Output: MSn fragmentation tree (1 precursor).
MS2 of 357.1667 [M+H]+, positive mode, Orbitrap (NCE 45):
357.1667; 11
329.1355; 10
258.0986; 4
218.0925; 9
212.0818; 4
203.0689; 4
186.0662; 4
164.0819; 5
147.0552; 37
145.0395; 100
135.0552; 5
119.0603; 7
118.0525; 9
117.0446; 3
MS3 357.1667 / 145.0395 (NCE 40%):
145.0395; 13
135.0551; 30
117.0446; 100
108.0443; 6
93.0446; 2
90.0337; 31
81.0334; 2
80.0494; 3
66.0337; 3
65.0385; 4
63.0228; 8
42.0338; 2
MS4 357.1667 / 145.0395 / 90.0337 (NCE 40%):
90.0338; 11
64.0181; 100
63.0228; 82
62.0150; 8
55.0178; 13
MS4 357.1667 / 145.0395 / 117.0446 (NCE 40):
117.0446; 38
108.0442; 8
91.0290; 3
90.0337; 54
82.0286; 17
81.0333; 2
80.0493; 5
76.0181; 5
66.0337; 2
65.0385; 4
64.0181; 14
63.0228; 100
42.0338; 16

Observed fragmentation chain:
C17H21N6O3+, minus C9H16N4O2 gives C8H5N2O+, minus C2HNO gives C6H4N+
C17H21N6O3+, minus C9H16N4O2 gives C8H5N2O+, minus CO gives C7H5N2+
- Neutral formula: C17H20N6O3
- SMILES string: CCn1c(C2CC(OC)CN2C(=O)c2ccc3nccn3c2)n[nH]c1=O
